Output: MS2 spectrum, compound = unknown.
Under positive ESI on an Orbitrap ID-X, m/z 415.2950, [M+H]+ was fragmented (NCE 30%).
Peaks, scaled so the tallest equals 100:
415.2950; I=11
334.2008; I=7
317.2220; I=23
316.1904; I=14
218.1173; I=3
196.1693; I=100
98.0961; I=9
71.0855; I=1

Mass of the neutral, [M+H]+ basis: 415.2950 - 1.0073 = 414.2877 Da
Candidates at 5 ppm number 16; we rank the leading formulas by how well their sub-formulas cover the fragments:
C25H38N2O3 -1.3 ppm, 96%
C18H38N8OS -2.9 ppm, 94%
C20H39ClN6O +0.8 ppm, 87%
C25H38N2O3 explains the most fragment signal, so it is taken as the formula (-1.3 ppm, 8 rings plus double bonds).
Formulas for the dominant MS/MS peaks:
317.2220 C19H29N2O2+, loss of C6H10O
316.1904 C19H26NO3+, loss of C6H13N
196.1693 C12H22NO+, loss of C13H17NO2
98.0961 C6H12N+, loss of C19H27NO3
The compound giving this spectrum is 2-ETHYL-1-(3-{[4-(4-METHYLPIPERIDINE-1-CARBONYL)PHENOXY]METHYL}PIPERIDIN-1-YL)BUTAN-1-ONE, C25H38N2O3, SMILES CCC(CC)C(=O)N1CCCC(COc2ccc(C(=O)N3CCC(C)CC3)cc2)C1.
